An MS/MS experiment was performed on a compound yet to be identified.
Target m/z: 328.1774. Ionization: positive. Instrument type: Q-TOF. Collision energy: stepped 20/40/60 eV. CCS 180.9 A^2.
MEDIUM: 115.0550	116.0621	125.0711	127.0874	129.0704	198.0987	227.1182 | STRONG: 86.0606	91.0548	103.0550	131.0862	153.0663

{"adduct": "[M+H]+", "formula": "C17H21N5O2", "smiles": "CN(C)C(=O)Cn1cc(C(=O)NCC2(c3ccccc3)CC2)nn1"}
